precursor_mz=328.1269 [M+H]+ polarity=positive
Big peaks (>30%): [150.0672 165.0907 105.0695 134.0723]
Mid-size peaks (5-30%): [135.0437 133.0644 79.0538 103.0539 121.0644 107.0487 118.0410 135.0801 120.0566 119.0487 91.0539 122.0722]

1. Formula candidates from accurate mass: C10H22N3O7P (+0.3 ppm), C15H16F3N3O2 (+0.5 ppm), C11H26N3O2PS2 (-2.4 ppm), C12H23ClFN3O2S (+3.9 ppm), C18H15F2N3O (+4.0 ppm); 29 CHNOPSFCl formulas within 5 ppm
2. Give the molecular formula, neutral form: C15H16F3N3O2
3. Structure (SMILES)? COc1ccc(CCNc2nccc(C(F)(F)F)n2)cc1OC
4. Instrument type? Orbitrap ID-X
5. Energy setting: NCE 60
